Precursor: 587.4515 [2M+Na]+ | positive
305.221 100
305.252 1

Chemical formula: C16H30N2O2
Fragment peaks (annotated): 305.221 C16H30N2NaO2+
Which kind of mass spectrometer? Bruker timsTOF Pro 2
CE: 40 eV
Collision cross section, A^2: 248.3
